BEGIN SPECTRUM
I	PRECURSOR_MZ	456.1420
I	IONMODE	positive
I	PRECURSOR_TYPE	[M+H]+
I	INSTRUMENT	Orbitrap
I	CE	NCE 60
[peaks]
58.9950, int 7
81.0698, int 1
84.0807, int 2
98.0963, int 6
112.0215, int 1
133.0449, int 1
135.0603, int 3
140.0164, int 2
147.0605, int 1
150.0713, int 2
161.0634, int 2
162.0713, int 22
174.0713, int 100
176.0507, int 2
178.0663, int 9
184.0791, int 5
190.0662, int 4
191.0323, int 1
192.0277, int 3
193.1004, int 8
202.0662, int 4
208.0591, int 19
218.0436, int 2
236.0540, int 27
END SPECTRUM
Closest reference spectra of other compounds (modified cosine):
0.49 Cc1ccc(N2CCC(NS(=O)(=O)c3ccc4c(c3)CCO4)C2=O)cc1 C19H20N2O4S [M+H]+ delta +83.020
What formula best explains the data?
C20H26FN3O4S2
Proposed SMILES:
CS(=O)(=O)NCC1CCCCN1C(=O)C1CSC2(c3ccc(F)cc3)CCC(=O)N12
